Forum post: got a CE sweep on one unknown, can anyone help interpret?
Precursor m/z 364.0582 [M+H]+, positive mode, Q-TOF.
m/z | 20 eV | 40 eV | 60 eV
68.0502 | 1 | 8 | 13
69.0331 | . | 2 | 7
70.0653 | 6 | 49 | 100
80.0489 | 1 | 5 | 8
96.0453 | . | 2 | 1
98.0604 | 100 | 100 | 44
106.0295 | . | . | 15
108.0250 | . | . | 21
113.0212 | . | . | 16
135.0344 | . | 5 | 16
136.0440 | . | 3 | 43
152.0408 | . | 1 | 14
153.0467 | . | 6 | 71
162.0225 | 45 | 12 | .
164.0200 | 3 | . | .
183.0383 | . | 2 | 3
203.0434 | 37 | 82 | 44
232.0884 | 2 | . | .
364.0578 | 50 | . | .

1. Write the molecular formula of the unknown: C13H12F3N3O4S
2. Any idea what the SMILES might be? CN1CCC(c2nc(-c3cc(OC(F)F)ccc3F)no2)S1(=O)=O
3. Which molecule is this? 5-{3-[5-(difluoromethoxy)-2-fluorophenyl]-1,2,4-oxadiazol-5-yl}-2-methyl-1lambda6,2-thiazolidine-1,1-dione
